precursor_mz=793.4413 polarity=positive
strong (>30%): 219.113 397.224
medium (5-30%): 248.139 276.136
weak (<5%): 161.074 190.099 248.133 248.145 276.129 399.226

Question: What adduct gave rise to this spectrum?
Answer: [2M+H]+
Question: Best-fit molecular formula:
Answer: C22H28N4O3
Question: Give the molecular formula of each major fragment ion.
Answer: 397.224 C22H29N4O3+; 276.136 C14H18N3O3+; 248.139 C13H18N3O2+; 219.113 C12H15N2O2+
Question: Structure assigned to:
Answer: 2-{[6-(2,6-dimethylmorpholin-4-yl)pyridin-3-yl]formamido}-N-(2-ethylphenyl)acetamide
Question: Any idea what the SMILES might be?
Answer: CCc1ccccc1NC(=O)CNC(=O)c1ccc(N2CC(C)OC(C)C2)nc1
Question: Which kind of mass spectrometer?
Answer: Bruker timsTOF Pro 2
Question: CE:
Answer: stepped 20/40/60 eV
Question: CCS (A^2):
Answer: 289.5
